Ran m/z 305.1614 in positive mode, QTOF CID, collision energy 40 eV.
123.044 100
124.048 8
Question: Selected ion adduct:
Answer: [M+H]+
Question: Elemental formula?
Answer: C15H20N4O3
Question: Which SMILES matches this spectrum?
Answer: COC1CN(C(=O)c2c(C)coc2C)CC1c1cn(C)nn1
